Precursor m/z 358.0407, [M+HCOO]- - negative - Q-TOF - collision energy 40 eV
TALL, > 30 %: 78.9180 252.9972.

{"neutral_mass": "313.0426", "precursor_ion": "C13H17BrN3O4-", "fragments": "252.9972 C10H10BrN2O-; 78.9180 Br-", "diagnostic_ions": "78.9180 = bromide", "formula": "C12H16BrN3O2", "rdbe": "6", "groups": "amide; alcohol; pyridine; piperidine; aryl bromide", "smiles": "NC(=O)CC1(O)CCCN(c2cncc(Br)c2)C1"}
